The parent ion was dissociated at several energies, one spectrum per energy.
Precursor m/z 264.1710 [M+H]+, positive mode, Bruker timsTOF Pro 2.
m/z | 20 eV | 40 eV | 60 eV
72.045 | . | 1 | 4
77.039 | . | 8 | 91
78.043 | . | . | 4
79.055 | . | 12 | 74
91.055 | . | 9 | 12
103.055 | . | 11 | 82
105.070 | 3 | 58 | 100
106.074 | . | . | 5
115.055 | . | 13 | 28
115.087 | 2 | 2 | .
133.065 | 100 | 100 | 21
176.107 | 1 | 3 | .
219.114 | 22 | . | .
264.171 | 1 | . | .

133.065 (C9H9O+) rules the low-energy spectrum, and 105.070 (C8H9+) rules the high-energy one.
Q: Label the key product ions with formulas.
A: 219.114 C12H15N2O2+; 133.065 C9H9O+; 115.055 C9H7+; 105.070 C8H9+; 103.055 C8H7+; 91.055 C7H7+; 79.055 C6H7+; 77.039 C6H5+
Q: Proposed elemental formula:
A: C14H21N3O2
Q: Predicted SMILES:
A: CCc1ccccc1C(=O)NCCNC(=O)N(C)C
